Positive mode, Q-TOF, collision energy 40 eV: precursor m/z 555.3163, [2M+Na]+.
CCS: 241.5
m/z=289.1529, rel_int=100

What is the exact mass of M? 266.1630. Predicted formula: C14H22N2O3.
